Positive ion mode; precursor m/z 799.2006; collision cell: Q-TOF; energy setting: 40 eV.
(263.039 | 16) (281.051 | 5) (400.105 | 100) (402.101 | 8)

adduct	[2M+H]+
formula	C18H17ClF3N3O2
groups	amide, alcohol, benzene ring, piperidine, pyrazole, aryl fluoride, aryl chloride
smiles	O=C(c1nn(-c2cc(Cl)ccc2F)c2c1CCC2)N1CC(O)CC(F)(F)C1
